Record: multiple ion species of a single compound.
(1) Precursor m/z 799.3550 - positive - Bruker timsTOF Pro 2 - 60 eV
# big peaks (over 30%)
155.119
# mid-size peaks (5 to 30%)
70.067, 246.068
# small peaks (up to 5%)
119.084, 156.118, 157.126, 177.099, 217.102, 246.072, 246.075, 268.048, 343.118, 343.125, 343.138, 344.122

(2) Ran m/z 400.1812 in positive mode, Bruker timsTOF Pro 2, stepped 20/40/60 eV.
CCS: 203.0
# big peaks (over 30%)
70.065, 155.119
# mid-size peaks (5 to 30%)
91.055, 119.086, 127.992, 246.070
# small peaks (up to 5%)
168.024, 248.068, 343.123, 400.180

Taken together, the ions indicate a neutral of 399.1739 from 799.3550 as [2M+H]+; 399.1739 from 400.1812 as [M+H]+.
Elemental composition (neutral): C20H25N5O2S
What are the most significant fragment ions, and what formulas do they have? from the [M+H]+ precursor, 246.070 C12H12N3OS+; 155.119 C8H15N2O+; 127.992 C3H2N3OS+; 119.086 C9H11+; 70.065 C4H8N+
What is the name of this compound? N2-cyclopropyl-N1-[5-(2-phenylpropan-2-yl)-1,3,4-thiadiazol-2-yl]pyrrolidine-1,2-dicarboxamide
Predicted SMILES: CC(C)(c1ccccc1)c1nnc(NC(=O)N2CCCC2C(=O)NC2CC2)s1
